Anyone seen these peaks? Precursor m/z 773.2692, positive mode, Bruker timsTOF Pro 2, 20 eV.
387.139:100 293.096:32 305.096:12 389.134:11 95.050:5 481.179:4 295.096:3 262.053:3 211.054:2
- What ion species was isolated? [2M+H]+
- What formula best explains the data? C20H22N2O4S
- Propose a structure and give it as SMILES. Cc1ccc(CN(C)C(=O)c2ccc(C(=O)N(C)Cc3ccc(C)o3)s2)o1
